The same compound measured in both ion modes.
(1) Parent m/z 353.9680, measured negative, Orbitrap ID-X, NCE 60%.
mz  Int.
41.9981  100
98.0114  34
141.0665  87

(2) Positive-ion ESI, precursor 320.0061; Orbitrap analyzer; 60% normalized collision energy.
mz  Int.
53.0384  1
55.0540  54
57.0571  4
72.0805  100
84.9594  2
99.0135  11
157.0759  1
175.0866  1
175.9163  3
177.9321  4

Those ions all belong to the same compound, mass 318.9986 from 353.9680 as [M+Cl]-, 318.9988 from 320.0061 as [M+H]+.
Empirical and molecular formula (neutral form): C10H14BrN3O2S
Note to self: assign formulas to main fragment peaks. from the [M+Cl]- precursor, 141.0665 C6H9N2O2-; 41.9981 CNO-
Molecular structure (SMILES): CC(C)C(NC(=O)Nc1cscc1Br)C(N)=O
